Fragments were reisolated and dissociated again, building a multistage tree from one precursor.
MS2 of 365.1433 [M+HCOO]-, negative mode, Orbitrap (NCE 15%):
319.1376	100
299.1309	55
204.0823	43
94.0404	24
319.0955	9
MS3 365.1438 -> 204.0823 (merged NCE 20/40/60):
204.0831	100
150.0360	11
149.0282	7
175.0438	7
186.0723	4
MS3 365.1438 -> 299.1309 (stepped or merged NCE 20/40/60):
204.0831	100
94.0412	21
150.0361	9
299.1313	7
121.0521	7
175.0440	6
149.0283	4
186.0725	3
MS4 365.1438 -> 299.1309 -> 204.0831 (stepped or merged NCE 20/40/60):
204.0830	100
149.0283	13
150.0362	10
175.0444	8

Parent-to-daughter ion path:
C17H19F2N4O3- -(CH3FO2)-> C16H16FN4O- -(C4H5N3)-> C12H11FNO-
MolecularFormula:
C16H18F2N4O
Identify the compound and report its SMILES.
CC(NC(=O)C1(c2ccc(F)cc2F)CCCC1)c1ncn[nH]1
